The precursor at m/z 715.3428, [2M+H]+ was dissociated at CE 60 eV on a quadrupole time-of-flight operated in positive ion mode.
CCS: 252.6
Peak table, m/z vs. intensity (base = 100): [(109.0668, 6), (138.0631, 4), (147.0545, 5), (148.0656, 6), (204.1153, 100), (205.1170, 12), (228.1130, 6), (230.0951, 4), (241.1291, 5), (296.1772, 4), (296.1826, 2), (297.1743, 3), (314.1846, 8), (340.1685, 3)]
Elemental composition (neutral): C19H23N3O4. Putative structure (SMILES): CCN(Cc1nc2ccccc2c(=O)[nH]1)C(=O)C(C(=O)O)C1CCCC1.
